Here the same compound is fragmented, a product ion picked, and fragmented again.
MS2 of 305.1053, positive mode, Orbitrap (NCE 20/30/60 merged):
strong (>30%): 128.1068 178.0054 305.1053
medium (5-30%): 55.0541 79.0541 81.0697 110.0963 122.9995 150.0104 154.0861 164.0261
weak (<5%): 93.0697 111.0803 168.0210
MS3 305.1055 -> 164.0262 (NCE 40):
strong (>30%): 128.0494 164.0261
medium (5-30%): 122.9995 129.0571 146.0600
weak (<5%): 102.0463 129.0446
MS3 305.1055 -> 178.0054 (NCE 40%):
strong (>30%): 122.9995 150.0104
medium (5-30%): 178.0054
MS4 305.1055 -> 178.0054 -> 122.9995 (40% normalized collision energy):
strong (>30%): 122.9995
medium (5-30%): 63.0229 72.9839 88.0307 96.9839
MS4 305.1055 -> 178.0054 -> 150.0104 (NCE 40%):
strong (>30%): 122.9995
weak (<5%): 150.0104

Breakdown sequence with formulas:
C16H18ClN2O2+ -(C7H13NO)-> C9H5ClNO+ -(C2HNO)-> C7H4Cl+
C16H18ClN2O2+ -(C7H13NO)-> C9H5ClNO+ -(CO)-> C8H5ClN+
1. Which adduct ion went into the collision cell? [M+H]+
2. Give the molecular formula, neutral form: C16H17ClN2O2
3. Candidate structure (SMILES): O=C(c1cc2ccc(Cl)cc2[nH]1)N1CC(C2CCOC2)C1
